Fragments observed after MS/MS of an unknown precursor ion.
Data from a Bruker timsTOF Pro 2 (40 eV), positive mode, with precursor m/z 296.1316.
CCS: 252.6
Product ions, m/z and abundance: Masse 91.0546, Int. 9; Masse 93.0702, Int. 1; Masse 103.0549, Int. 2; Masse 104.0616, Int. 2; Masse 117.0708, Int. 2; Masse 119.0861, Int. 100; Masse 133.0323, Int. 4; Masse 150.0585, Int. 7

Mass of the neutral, [M+H]+ basis: 296.1316 - 1.0073 = 295.1243 Da
Mass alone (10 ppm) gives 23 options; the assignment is C15H21NO3S, error +0.4 ppm, RDBE 6.
Assigned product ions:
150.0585 C5H12NO2S+, loss of C10H10O
133.0323 C5H9O2S+, loss of C10H13NO
119.0861 C9H11+, loss of C6H11NO3S
91.0546 C7H7+, loss of C8H15NO3S; benzyl/tropylium
Proposed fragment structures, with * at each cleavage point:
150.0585 *NC1CCCS(=O)(=O)C1
133.0323 *C1CCCS(=O)(=O)C1
119.0861 *Cc1cc(C)ccc1C
Annotation: Cc1ccc(C)c(CC(=O)NC2CCCS(=O)(=O)C2)c1, C15H21NO3S
